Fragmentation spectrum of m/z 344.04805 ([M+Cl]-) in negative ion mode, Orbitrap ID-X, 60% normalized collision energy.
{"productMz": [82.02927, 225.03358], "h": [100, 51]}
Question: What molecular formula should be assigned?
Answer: C13H15N3O4S
Question: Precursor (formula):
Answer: C13H15ClN3O4S-
Question: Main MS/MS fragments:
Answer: 225.03358 C9H9N2O3S-, 82.02927 C4H4NO-
Question: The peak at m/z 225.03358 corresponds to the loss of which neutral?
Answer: C4H6ClNO
Question: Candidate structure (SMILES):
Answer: Cc1cc(C(=O)NCCc2ccc(S(N)(=O)=O)cc2)no1
